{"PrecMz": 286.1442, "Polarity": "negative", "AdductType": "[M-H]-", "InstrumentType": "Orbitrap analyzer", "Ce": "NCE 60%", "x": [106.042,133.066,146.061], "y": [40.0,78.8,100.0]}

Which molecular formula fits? C17H21NO3
Classification: Benzenoids > Benzene and substituted derivatives > Phenethylamines
What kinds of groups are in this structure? phenol, alcohol, secondary amine, benzene ring
Resolved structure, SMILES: CC(NCCc1ccc(O)cc1)C(O)c1ccc(O)cc1
What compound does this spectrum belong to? ritodrine
